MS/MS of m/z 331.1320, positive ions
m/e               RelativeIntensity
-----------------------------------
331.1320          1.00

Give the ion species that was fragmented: [M+H]+. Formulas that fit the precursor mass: C17H19ClN4O (0.0 ppm), C12H16F2N6O3 (-1.4 ppm), C12H19ClF4N4 (+3.9 ppm), C11H23FN2O6S (-4.1 ppm); 31 CHNOPSFCl formulas within 5 ppm. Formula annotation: C17H19ClN4O. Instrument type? Orbitrap ID-X. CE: 20% (normalized).
